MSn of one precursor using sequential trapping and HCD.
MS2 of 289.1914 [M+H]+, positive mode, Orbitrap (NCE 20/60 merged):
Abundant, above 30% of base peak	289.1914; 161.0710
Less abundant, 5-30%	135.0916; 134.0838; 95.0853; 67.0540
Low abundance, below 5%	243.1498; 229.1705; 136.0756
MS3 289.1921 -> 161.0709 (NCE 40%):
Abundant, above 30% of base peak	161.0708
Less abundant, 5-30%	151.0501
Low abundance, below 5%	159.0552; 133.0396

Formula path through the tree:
C17H25N2O2+ -(C8H16O)-> C9H9N2O+
What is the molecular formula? C17H24N2O2
Best-matching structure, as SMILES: COCC1(C(=O)Nc2cnc3c(c2)CCC3)CCCCC1
